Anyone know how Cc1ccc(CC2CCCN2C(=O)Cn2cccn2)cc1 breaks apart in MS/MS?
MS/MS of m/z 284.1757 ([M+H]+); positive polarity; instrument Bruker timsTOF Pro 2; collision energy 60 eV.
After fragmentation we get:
105.0701 999 C8H9+
81.0447 687 C4H5N2+
77.0386 311 C6H5+
79.0542 303 C6H7+
91.0543 221 C7H7+
103.0543 218 C8H7+
129.0703 208 C10H9+
115.0545 136 C9H7+
116.0620 123 C9H8+
128.0623 92 C10H8+
131.0858 78 C10H11+
117.0695 42 C9H9+
142.0775 38 C11H10+
141.0703 37 C11H9+
143.0850 30 C11H11+
127.0545 28 C10H7+
CCS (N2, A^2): 160.0
